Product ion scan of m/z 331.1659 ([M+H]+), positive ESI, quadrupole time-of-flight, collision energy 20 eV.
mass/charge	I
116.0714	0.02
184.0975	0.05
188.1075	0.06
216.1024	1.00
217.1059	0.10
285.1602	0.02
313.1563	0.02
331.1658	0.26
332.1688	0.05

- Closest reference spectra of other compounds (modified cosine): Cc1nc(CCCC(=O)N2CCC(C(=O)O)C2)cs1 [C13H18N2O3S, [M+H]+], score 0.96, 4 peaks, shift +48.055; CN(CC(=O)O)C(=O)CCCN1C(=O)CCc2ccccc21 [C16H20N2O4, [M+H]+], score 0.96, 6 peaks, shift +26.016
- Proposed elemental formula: C18H22N2O4
- Parent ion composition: C18H23N2O4+
- Annotate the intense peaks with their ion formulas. 216.1024 C13H14NO2+; 188.1075 C12H14NO+; 184.0975 C9H14NO3+
- Precursor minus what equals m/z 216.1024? C5H9NO2
- Top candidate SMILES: O=C(O)C1CCCN1C(=O)CCCN1C(=O)CCc2ccccc21
